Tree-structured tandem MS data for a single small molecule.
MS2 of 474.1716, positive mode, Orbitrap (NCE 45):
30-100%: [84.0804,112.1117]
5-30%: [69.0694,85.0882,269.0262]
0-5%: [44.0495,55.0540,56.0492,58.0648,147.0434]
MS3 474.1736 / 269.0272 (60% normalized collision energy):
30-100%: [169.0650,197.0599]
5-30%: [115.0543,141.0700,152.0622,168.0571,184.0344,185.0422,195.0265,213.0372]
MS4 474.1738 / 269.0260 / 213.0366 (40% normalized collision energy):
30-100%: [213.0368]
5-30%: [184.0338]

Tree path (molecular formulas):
C28H28NO4S+, minus C13H19NO gives C15H9O3S+, minus C2O2 gives C13H9OS+
Question: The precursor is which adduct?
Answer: [M+H]+
Question: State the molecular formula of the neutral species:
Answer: C28H27NO4S
Question: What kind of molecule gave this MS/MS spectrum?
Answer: Organooxygen compounds / Carbonyl compounds
Question: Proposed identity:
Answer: raloxifene
Question: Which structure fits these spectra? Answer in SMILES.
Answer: O=C(c1ccc(OCCN2CCCCC2)cc1)c1c(-c2ccc(O)cc2)sc2cc(O)ccc12
